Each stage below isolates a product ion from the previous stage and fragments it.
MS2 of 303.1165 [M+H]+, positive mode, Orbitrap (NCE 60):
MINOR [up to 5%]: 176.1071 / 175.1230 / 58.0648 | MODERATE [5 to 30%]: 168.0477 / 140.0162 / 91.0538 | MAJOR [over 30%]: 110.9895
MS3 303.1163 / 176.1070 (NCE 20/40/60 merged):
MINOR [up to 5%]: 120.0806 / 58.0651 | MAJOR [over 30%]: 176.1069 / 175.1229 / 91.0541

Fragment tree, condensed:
C16H19N2O2S+, minus C5H5NOS gives C11H14NO+
Formula: C16H18N2O2S
Smiles: O=C(Cc1ccccc1)NCCCNC(=O)c1cccs1
Name: N-{3-[(phenylacetyl)amino]propyl}thiophene-2-carboxamide
